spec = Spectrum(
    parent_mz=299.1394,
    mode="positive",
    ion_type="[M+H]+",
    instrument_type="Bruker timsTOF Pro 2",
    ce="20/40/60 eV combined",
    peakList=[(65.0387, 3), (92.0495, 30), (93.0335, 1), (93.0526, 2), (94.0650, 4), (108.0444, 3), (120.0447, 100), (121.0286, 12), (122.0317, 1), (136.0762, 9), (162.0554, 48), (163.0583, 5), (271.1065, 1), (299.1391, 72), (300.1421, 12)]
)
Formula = C17H18N2O3
Smiles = CCOc1ccc(NC(=O)c2ccc(NC(C)=O)cc2)cc1
